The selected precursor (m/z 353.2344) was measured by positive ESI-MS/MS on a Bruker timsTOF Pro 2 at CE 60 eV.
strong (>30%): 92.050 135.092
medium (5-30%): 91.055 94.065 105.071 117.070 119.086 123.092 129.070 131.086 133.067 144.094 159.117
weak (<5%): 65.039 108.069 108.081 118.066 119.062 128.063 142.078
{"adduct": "[M+H]+", "formula": "C21H28N4O", "smiles": "Cc1cccc(C)c1C1CCCN1C(=O)NCc1cccnc1N(C)C"}
